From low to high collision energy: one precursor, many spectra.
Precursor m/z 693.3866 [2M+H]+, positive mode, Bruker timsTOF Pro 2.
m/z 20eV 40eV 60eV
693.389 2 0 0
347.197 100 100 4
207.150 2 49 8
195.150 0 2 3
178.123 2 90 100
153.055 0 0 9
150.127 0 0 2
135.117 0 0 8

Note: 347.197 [C19H27N2O4+] is the top peak at low CE, replaced by 178.123 [C11H16NO+] once the energy is high.
{"fragments": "347.197 C19H27N2O4+, 207.150 C12H19N2O+, 178.123 C11H16NO+", "formula": "C19H26N2O4", "smiles": "COC(=O)c1cc(CNC(=O)N2CC3CC4CC(C3)CC2C4)oc1C"}
